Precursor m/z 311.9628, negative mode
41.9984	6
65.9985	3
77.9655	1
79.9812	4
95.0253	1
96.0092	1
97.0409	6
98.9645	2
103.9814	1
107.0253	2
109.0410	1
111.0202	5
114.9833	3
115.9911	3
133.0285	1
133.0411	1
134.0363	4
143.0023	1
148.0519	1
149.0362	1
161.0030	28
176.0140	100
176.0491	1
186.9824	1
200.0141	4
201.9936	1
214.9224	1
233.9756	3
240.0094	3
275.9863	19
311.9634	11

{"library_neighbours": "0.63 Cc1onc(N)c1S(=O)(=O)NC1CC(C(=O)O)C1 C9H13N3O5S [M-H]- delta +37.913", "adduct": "[M-H]-", "formula": "C8H9Cl2N3O4S", "fragments": "275.9863 C8H7ClN3O4S-, 200.0141 C6H6N3O3S-, 176.0140 C4H6N3O3S-, 161.0030 C4H5N2O3S-, 115.9911 C4H3ClNO-, 97.0409 C4H5N2O-, 79.9812 H2NO2S-, 41.9984 CNO-", "groups": "amide; sulfonamide", "smiles": "Nc1noc(C)c1S(=O)(=O)NC(=O)C1CC1(Cl)Cl", "instrument": "Orbitrap ID-X", "collision_energy": "NCE 30%"}
